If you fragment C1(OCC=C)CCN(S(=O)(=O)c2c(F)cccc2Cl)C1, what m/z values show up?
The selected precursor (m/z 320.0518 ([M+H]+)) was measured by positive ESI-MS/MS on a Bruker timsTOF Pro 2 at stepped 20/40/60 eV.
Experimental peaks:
mz,intensity
128.991,100
127.100,90
126.092,75
192.953,62
144.986,52
262.010,42
110.097,42
112.076,36
